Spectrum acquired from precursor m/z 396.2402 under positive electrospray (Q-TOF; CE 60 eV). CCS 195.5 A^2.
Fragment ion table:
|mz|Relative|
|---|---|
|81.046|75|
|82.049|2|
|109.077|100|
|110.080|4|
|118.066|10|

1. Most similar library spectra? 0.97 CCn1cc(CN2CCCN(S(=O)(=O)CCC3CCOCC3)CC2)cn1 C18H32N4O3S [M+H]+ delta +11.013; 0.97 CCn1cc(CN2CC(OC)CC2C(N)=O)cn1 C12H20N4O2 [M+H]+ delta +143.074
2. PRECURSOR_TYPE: [M+H]+
3. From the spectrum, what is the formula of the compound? C22H29N5O2
4. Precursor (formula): C22H30N5O2+
5. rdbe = 11
6. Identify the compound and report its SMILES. CCn1cc(CN2CCCN(C(=O)C3Cc4ccccc4N3C(C)=O)CC2)cn1
7. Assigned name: 1-[(2S)-2-{4-[(1-ethyl-1H-pyrazol-4-yl)methyl]-1,4-diazepane-1-carbonyl}-2,3-dihydro-1H-indol-1-yl]ethan-1-one
